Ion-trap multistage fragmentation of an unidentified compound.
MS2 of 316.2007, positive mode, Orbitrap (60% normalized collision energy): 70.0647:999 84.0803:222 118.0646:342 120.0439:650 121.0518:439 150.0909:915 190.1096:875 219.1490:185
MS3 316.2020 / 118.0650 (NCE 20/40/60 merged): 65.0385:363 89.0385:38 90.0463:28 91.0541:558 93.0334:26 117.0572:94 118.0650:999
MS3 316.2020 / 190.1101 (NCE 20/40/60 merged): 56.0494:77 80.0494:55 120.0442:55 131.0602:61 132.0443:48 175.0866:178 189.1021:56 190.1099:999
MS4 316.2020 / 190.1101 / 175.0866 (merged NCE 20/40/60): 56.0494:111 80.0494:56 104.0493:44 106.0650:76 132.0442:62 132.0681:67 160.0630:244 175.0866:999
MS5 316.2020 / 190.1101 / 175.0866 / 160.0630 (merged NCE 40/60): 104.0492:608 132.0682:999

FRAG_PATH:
C18H26N3O2+, minus C10H18N2O2 gives C8H8N+
C18H26N3O2+, minus C7H12NO gives C11H14N2O+, minus CH3 gives C10H11N2O+, minus CH3 gives C9H8N2O+
adduct	[M+H]+
formula	C18H25N3O2
smiles	COc1ccccc1N1CCN(C2CCN(C3CC3)C2=O)CC1
